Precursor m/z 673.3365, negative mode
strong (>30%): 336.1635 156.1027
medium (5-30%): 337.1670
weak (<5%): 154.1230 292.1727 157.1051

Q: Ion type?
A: [2M-H]-
Q: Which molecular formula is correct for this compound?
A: C18H27NO3S
Q: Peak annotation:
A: 336.1635 C18H26NO3S-; 156.1027 C8H14NO2-
Q: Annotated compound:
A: 3-{1-[4-(2,5-dimethylthiophen-3-yl)butanoyl]piperidin-3-yl}propanoic acid
Q: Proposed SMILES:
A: Cc1cc(CCCC(=O)N2CCCC(CCC(=O)O)C2)c(C)s1
Q: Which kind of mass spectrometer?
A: Bruker timsTOF Pro 2
Q: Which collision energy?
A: 60 eV
Q: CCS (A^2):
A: 257.9
